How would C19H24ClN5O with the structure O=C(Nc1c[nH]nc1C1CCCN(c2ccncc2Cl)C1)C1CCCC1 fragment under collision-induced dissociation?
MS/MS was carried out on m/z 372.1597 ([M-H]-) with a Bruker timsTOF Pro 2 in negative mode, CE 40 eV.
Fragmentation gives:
127.004   100%, 136.089   49%, 232.145   69% <C13H18N3O->
